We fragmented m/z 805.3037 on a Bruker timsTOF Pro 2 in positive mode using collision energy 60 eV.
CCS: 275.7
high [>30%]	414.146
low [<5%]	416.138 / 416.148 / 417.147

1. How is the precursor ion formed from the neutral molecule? [2M+Na]+
2. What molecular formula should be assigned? C19H25N3O4S
